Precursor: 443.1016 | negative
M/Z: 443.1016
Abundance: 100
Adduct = [M+Cl]-
Formula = C21H25ClO6
Instrument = Orbitrap ID-X
Collision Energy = stepped or merged NCE 15/20/60
